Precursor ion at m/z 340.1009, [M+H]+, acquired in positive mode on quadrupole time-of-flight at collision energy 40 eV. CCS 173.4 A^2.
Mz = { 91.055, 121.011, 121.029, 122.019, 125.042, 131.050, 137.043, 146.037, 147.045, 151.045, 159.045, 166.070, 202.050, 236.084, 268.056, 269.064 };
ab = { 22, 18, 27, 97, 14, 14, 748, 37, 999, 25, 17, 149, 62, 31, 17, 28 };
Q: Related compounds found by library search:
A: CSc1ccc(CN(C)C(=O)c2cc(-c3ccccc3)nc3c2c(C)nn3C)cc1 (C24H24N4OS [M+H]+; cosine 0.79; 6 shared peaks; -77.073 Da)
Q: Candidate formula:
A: C19H17NO3S
Q: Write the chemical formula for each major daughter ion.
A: 166.070 C9H12NS+, 147.045 C9H7O2+, 137.043 C8H9S+
Q: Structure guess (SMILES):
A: c12ccccc1oc(C(=O)N(C)Cc1ccc(SC)cc1)cc2=O
